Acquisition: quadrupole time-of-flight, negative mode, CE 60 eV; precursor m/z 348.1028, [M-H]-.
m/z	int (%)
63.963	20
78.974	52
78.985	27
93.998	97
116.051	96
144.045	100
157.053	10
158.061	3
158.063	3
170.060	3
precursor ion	C16H18N3O4S-
formula	C16H19N3O4S
rdbe	9
smiles	CS(=O)(=O)NC1CCCN(C(=O)c2cc(O)nc3ccccc23)C1
